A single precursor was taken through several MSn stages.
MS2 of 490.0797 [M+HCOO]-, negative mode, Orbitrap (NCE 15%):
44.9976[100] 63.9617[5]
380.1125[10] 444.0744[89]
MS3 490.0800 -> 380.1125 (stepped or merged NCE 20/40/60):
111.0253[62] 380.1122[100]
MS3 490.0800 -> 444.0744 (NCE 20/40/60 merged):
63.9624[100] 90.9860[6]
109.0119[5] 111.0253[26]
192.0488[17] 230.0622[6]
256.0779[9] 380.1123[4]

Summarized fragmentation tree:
C23H21FNO6S2- -(CH2O4S)-> C22H19FNO2S-
C23H21FNO6S2- -(CH2O2)-> C22H19FNO4S2-
Empirical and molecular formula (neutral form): C22H20FNO4S2. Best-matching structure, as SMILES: O=C(c1cccc(Oc2ccc(F)cc2)c1)N1CCC(c2cccs2)S(=O)(=O)CC1.
